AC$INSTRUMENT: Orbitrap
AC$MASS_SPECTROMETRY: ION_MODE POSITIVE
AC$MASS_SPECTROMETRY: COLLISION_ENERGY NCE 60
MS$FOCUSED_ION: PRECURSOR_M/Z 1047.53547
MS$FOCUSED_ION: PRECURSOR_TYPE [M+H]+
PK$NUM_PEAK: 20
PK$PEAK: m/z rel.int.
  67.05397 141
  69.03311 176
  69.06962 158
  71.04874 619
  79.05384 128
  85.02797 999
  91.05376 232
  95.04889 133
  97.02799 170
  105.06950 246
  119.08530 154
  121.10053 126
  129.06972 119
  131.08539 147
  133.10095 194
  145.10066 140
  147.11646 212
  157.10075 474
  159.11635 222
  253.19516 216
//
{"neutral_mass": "1046.5298", "formula": "C51H82O22", "diagnostic_ions": "69.06962 = prenyl cation", "class": "Steroids and steroid derivatives", "smiles": "CC1=C(CCC(C)COC2OC(CO)C(O)C(O)C2O)OC2CC3C4CC=C5CC(OC6OC(CO)C(O)C(OC7OC(CO)C(O)C(O)C7O)C6OC6OC(C)C(O)C(O)C6O)CCC5(C)C4CCC3(C)C12", "name": "Pseudoprotogracillin", "reported_from": "Dioscorea futschauensis"}
